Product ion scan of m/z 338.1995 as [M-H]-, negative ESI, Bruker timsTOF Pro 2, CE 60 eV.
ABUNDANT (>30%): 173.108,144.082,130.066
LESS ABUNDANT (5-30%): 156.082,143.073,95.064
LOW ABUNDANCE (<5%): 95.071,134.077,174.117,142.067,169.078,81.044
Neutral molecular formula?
C19H25N5O
Connectivity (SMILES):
Cc1nn(C)cc1C(C)NC(=O)NCCc1c[nH]c2c(C)cccc12
